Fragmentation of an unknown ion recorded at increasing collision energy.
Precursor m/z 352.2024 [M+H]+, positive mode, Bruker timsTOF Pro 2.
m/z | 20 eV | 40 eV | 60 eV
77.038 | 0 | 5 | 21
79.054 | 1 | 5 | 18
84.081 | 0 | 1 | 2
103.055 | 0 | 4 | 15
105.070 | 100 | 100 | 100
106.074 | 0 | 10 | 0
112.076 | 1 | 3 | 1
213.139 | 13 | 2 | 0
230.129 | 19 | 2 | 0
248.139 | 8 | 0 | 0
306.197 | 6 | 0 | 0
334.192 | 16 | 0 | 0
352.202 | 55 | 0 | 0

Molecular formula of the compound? C21H25N3O2. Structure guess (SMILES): Cc1ccccc1CN(Cc1ccccn1)C(=O)C1CCCCC(=O)N1.
